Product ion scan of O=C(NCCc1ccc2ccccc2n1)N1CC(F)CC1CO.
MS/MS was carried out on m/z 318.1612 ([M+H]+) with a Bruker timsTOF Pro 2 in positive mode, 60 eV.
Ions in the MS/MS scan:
DOMINANT at m/z 128.0501 / 156.0815.
INTERMEDIATE at m/z 143.0738.
MINOR at m/z 101.0393 / 199.0874.
